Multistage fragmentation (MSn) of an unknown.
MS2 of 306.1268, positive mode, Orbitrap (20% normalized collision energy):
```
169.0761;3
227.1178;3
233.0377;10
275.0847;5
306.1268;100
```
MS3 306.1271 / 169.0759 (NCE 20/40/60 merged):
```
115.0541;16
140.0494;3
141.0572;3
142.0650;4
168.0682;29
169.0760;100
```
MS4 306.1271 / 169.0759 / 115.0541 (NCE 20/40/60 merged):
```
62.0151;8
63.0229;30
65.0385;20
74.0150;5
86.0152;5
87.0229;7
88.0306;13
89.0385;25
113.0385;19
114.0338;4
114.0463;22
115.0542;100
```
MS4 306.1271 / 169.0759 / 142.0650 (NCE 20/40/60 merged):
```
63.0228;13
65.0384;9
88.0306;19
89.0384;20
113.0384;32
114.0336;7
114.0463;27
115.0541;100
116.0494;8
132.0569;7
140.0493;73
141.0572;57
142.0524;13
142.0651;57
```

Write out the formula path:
C15H20N3O2S+, minus C4H11NO2S gives C11H9N2+, minus C2H2N2 gives C9H7+
C15H20N3O2S+, minus C4H11NO2S gives C11H9N2+, minus CHN gives C10H8N+
ADDUCT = [M+H]+
FORMULA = C15H19N3O2S
SMILES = CNS(=O)(=O)c1cccnc1Nc1cccc(C(C)C)c1
